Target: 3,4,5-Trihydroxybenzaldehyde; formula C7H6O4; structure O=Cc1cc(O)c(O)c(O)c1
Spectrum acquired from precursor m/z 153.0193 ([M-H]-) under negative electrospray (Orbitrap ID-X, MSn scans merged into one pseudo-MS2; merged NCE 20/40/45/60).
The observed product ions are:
m/z,Abundance,assignment
41.0030,2,
53.0028,3,
69.0341,2,
79.0184,5,C5H3O-
123.0086,3,C6H3O3-
124.0164,10,C6H4O3-
125.0242,3,C6H5O3-
152.0106,6,
153.0184,100,C7H5O4-
